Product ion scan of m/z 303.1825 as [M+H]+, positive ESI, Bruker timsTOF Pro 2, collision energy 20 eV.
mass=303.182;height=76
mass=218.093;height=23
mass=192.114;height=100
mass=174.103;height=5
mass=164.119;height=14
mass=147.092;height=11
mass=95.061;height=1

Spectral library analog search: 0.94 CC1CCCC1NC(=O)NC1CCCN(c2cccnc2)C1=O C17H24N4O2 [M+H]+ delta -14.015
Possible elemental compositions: C9H22N10S (+0.9 ppm), C15H27ClN2O2 (-2.9 ppm), C16H22N4O2 (+3.1 ppm), C13H26ClF3N2 (+5.2 ppm), C13H26N4O2S (-8.0 ppm); 17 CHNOPSFCl formulas within 10 ppm
Q: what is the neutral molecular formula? C16H22N4O2
RDB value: 8
In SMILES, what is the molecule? O=C(NCCC1CC1)NC1CCCN(c2cccnc2)C1=O
